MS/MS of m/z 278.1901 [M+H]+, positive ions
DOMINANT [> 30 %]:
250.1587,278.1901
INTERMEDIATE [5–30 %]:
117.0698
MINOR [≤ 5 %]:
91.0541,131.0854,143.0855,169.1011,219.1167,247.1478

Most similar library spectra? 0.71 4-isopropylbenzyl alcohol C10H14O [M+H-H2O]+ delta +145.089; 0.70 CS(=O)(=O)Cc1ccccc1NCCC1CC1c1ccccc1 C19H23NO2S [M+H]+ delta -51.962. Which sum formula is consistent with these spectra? C20H23N. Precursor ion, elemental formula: C20H24N+. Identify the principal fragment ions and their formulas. 250.1587 C18H20N+; 247.1478 C19H19+; 219.1167 C17H15+; 169.1011 C13H13+; 117.0698 C9H9+. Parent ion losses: C2H4 (ethylene) to 250.1587; CH5N (methylamine) to 247.1478. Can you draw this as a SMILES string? CNCCCC12CCC(c3ccccc31)c1ccccc12. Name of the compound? maprotiline. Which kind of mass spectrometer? Orbitrap ID-X. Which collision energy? 20% (normalized).
